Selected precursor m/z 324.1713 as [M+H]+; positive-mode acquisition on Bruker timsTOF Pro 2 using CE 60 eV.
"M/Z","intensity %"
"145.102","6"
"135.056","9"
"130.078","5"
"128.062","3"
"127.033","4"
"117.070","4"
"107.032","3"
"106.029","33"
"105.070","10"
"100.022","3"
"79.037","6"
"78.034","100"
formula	C19H21N3O2
smiles	Cc1ccccc1C1CCN(C(=O)CNC(=O)c2ccccn2)C1
